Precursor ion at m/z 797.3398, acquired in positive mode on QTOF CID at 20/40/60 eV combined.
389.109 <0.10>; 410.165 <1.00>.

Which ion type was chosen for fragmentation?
[2M+Na]+
What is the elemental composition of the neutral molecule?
C21H23F2N3O2
Identify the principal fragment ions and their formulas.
410.165 C21H23F2N3NaO2+
